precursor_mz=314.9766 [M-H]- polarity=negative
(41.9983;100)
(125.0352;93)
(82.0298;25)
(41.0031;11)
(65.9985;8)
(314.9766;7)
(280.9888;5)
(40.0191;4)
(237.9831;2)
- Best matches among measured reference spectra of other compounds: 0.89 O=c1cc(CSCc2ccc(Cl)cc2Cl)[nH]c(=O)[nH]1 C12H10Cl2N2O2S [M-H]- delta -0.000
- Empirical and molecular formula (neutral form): C12H10Cl2N2O2S
- Exercise: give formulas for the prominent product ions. 125.0352 C5H5N2O2-, 41.9983 CNO-
- Any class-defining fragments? 41.9983 = cyanate
- IHD? 8
- Structural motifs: thioether, benzene ring, pyrimidine, aryl chloride
- Identify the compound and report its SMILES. O=c1cc(CSCc2ccc(Cl)c(Cl)c2)[nH]c(=O)[nH]1
- What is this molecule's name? 6-{[(3,4-dichlorobenzyl)sulfanyl]methyl}-2,4(1H,3H)-pyrimidinedione
- Instrument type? Orbitrap ID-X, MSn scans merged into one pseudo-MS2
- Energy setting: stepped or merged NCE 15/20/40/60
